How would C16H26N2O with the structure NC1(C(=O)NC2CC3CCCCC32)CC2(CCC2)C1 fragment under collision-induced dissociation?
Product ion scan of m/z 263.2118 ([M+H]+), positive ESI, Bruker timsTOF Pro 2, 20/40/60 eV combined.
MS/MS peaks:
HIGH (over 30%): [77.039 / 91.054 / 93.070 / 109.101 / 110.097 / 138.092 / 246.186 / 263.212]
MID (5 to 30%): [67.055 / 81.070 / 82.065 / 95.073 / 95.085 / 126.128 / 166.123 / 245.202]
Collision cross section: 170.1
